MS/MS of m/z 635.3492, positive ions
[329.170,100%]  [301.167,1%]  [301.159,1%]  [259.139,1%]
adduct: [2M+Na]+
neutral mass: 306.1804
formula: C14H22N6O2
precursor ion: C28H44N12NaO4+
instrument: Bruker timsTOF Pro 2
collision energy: 20/40/60 eV combined
ccs: 232.7
